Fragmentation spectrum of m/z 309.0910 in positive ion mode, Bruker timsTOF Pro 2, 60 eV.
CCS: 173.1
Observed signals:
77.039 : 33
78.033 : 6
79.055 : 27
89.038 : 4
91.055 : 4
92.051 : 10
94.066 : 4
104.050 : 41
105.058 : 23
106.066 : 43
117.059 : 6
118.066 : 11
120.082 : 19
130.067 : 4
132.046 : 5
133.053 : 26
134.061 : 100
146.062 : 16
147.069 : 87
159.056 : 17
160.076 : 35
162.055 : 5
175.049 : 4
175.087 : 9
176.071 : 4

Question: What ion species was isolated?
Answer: [M+H]+
Question: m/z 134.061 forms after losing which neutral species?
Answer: C6H9NO3S
Question: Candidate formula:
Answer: C14H16N2O4S
Question: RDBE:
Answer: 8
Question: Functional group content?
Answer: amide, pyridine, furan
Question: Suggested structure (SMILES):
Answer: c1c(C(=O)N2CCS(=O)(=O)CC2C)oc2ccc(C)nc12
